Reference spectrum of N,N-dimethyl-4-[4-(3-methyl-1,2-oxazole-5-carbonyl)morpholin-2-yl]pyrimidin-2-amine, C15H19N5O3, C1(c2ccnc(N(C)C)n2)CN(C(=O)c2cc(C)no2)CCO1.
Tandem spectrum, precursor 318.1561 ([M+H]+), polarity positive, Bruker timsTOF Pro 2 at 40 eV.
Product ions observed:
No.|MZ|Abundance %|annotation
1|82.0288|100|C4H4NO+
2|109.0397|26|C5H5N2O+
3|110.0238|74|C5H4NO2+
4|136.0875|17|C7H10N3+
5|138.1028|37|C7H12N3+
6|153.0662|30|C7H9N2O2+
7|164.0825|33|C8H10N3O+
8|166.0979|67|C8H12N3O+
